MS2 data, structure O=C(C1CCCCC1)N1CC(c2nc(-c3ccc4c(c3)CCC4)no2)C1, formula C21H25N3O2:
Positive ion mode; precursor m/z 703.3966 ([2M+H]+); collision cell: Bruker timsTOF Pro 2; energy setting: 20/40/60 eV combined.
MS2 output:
s (> 30 %):
352.2029 [C21H26N3O2+]
m (5–30 %):
83.0859 [C6H11+] / 213.1030 [C13H13N2O+] / 242.1289 [C14H16N3O+]
w (≤ 5 %):
159.0927 [C10H11N2+]
Ion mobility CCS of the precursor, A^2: 273.1
